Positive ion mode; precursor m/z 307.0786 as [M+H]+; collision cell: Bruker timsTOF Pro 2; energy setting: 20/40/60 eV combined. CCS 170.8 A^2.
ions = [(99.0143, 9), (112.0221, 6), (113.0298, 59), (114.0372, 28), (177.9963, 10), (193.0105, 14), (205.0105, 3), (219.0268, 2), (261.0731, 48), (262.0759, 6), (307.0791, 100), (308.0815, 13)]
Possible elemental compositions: C17H8F2N4 (-1.2 ppm), C11H18N2O4S2 (+1.7 ppm), C12H6N10O (-4.2 ppm), C16H13ClF2N2 (-7.2 ppm); 69 CHNOPSFCl formulas within 10 ppm
Which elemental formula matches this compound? C11H18N2O4S2
Annotate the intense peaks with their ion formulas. 261.0731 C10H17N2O2S2+, 193.0105 C5H9N2O2S2+, 114.0372 C5H8NS+, 113.0298 C5H7NS+, 99.0143 C4H5NS+
Which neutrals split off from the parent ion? CH2O2 (formic acid (or H2O + CO)) to 261.0731
Predicted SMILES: CCc1ncc(S(=O)(=O)NC(CC(C)C)C(=O)O)s1
